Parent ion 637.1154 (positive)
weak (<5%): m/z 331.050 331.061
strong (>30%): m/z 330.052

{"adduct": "[2M+Na]+", "neutral_mass": "307.0627", "formula": "C13H13N3O4S", "precursor_ion": "C26H26N6NaO8S2+", "fragments": "330.052 C13H13N3NaO4S+", "rdbe": "9", "instrument": "Bruker timsTOF Pro 2", "collision_energy": "20/40/60 eV combined", "ccs": "238.2"}
